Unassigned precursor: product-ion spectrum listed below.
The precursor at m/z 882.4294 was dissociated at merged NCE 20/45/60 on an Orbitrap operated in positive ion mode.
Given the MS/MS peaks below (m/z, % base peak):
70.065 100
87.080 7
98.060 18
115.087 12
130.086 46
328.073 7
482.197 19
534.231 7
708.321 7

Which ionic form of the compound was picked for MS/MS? [M+H]+. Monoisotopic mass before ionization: 881.4224. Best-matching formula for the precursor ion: C49H56N9O7+. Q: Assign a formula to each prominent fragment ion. 130.086 C6H12NO2+; 70.065 C4H8N+. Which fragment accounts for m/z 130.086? C6H12NO2+. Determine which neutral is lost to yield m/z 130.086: C43H44N8O5. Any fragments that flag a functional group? 70.065 = pyrrolinium (proline/pyrrolidine immonium). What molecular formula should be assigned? C49H55N9O7. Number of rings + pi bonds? 27. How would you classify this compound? Amino acids, peptides, and analogues. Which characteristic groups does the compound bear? amide; methoxy; carbamate; benzene ring; indole; pyrrolidine; imidazole. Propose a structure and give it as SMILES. COC(=O)NC(C(=O)N1CCCC1c1ncc(-c2ccc3c(c2)OC(c2ccccc2)n2c-3cc3cc(-c4cnc(C5CCCN5C(=O)C(NC(=O)OC)C(C)C)[nH]4)ccc32)[nH]1)C(C)C. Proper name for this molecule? Elbasvir.
